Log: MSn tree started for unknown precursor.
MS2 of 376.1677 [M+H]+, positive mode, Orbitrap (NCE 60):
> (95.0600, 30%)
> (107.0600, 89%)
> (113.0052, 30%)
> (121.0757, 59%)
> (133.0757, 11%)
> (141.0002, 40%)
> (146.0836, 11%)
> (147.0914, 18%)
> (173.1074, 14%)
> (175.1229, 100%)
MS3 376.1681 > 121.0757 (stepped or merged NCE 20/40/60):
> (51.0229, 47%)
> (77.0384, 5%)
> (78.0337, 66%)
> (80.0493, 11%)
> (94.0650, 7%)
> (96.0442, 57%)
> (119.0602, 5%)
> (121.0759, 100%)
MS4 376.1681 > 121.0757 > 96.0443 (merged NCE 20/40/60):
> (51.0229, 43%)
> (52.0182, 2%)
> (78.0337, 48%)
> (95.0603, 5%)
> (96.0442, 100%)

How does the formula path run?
C19H26N3O3S+ -(C12H17NO3S)-> C7H9N2+
Formula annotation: C19H25N3O3S. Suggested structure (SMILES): CCOc1ccccc1S(=O)(=O)NCC1CCN(c2ccccn2)CC1.
